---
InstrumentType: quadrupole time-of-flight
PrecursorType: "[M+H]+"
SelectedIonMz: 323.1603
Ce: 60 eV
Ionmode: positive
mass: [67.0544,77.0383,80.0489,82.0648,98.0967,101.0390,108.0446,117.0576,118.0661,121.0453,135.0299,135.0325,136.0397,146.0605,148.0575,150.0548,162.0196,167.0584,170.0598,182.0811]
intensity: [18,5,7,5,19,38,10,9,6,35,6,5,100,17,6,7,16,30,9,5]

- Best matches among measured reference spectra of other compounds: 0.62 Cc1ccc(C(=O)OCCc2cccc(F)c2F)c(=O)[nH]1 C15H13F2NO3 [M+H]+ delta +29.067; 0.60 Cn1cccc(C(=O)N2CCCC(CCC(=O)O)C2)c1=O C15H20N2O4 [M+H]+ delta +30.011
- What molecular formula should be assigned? C16H22N2O5
- Can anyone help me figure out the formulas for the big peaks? 136.0397 C7H6NO2+, 98.0967 C6H12N+, 67.0544 C5H7+
- Telltale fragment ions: 77.0383 = phenyl
- Please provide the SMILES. COC(=O)c1ccc(NC(=O)N(C)C2(CO)CCC2)c(OC)c1
